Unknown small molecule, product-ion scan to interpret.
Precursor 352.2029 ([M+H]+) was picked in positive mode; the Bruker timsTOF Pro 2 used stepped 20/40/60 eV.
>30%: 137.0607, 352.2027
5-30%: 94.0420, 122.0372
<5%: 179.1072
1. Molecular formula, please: C21H25N3O2
2. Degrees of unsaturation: 11
3. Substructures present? methoxy, aniline nitrogen, benzene ring, pyrazole
4. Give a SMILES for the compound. COc1cc(CNc2cnn(-c3ccccc3)c2C)ccc1OC(C)C
